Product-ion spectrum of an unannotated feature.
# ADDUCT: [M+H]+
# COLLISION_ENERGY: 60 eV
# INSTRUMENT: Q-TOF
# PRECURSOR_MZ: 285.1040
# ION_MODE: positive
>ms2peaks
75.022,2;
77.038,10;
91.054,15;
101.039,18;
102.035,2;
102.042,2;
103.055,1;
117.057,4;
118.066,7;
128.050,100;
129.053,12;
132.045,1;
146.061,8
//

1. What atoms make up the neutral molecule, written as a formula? C16H13FN2O2
2. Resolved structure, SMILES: C1(C(=O)Nc2ccccc2F)CC(=O)Nc2ccccc21
